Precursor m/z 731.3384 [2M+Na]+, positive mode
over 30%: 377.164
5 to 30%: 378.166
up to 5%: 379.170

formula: C21H23FN2O2
precursor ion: C42H46F2N4NaO4+
instrument: Bruker timsTOF Pro 2
collision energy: 20 eV
ccs: 264.9
